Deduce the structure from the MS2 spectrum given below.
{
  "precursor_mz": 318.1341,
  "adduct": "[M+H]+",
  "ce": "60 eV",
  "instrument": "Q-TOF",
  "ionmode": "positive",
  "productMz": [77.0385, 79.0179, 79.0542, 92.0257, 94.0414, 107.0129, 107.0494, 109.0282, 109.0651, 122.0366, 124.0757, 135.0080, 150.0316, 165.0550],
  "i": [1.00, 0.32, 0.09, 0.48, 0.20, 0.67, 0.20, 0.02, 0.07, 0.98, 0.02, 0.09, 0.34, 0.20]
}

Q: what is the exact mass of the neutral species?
317.1263
Formula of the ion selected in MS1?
C17H20NO5+
What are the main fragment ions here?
165.0550 C9H9O3+; 122.0366 C7H6O2+; 107.0494 C7H7O+; 92.0257 C6H4O+; 77.0385 C6H5+
m/z 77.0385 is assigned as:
C6H5+
Mass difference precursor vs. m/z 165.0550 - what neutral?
C8H11NO2
Key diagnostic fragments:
77.0385 = phenyl
Formula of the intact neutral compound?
C17H19NO5
Ring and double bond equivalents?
9
Substructures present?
amide; methoxy; benzene ring
Resolved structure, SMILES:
COc1cc(NC(=O)c2cc(OC)ccc2OC)cc(OC)c1
